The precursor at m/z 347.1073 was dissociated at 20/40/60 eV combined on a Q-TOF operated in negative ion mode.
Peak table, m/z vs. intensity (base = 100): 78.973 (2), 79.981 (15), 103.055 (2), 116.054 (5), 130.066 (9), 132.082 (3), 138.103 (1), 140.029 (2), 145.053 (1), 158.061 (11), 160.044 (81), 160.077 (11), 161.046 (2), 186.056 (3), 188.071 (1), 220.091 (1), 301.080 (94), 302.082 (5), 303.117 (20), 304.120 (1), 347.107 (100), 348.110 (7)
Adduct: [M-H]-
Formula: C17H20N2O4S
Groups: carboxylic acid; amide; lactam; thioether; benzene ring
Smiles: CN1C(=O)CC(C(=O)NC2(C(=O)O)CCSCC2)c2ccccc21
Name: 4-(1-methyl-2-oxo-1,2,3,4-tetrahydroquinoline-4-amido)thiane-4-carboxylic acid
